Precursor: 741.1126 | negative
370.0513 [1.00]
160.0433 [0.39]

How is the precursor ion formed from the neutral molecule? [2M-H]-. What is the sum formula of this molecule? C16H18ClNO5S. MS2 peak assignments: 160.0433 C6H10NO2S-. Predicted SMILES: C1CC(NC(=O)Cc2cc(Cl)c3c(c2)OCCO3)(C(=O)O)CCS1. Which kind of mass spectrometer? Bruker timsTOF Pro 2. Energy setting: 20/40/60 eV combined. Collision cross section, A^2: 252.3.
